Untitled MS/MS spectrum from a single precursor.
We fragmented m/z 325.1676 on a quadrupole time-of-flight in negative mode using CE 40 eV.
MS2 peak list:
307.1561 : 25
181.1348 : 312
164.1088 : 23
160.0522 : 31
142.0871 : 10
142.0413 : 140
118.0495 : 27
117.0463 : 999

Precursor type [M-H]-; M(neutral) = 325.1676 + 1.0073 = 326.1749 Da.
10 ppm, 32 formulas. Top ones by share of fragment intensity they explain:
C11H22N10S -0.3 ppm, 97%
C18H22N4O2 +1.8 ppm, 100%
C16H27N2O3P -3.2 ppm, 100%
C17H27ClN2O2 -3.8 ppm, 98%
C11H19FN10O +6.6 ppm, 100%
Tie-break: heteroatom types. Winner C18H22N4O2 (+1.8 ppm, RDBE 10); runner-up C16H27N2O3P needs more element kinds.
Proposed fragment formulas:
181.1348 C10H17N2O-, loss of C8H4N2O
160.0522 C8H6N3O-, loss of C10H15NO
142.0413 C8H4N3-, loss of C10H17NO2
117.0463 C7H5N2-, loss of C11H16N2O2
Compound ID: N-{1-[(prop-2-en-1-yl)carbamoyl]cyclohexyl}-1H-pyrrolo[2,3-b]pyridine-3-carboxamide; molecular formula C18H22N4O2; SMILES C=CCNC(=O)C1(NC(=O)c2c[nH]c3ncccc23)CCCCC1
